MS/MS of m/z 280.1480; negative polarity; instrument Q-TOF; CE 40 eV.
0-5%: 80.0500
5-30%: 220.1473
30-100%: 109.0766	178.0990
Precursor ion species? [M-H]-. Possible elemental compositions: C13H25ClFNO2 (-1.8 ppm), C15H24NO2P (+2.9 ppm), C14H23N3OS (-3.2 ppm), C17H19N3O (+8.8 ppm); 15 CHNOPSFCl formulas within 10 ppm. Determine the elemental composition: C14H23N3OS. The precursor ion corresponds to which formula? C14H22N3OS-. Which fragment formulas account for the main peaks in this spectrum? 178.0990 C9H12N3O-; 109.0766 C6H9N2-; 80.0500 C5H6N-. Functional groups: amide, thioether, pyrazole. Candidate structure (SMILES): C1(C(C)C)CN(C(=O)c2cc(C(C)C)[nH]n2)CCS1. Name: 2-(propan-2-yl)-4-[5-(propan-2-yl)-1H-pyrazole-3-carbonyl]thiomorpholine.
